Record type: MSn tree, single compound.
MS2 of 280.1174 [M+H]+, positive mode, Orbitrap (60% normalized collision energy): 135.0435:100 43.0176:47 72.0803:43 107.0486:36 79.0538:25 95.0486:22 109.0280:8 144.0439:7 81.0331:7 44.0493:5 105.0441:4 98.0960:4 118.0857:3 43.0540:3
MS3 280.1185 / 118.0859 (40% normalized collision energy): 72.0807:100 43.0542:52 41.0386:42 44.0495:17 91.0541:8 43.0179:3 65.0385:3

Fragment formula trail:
C14H18NO5+, minus C9H6O3 gives C5H12NO2+
formula	C14H17NO5
smiles	C1(C(=O)N(CCC)CC(=O)O)COc2ccccc2O1
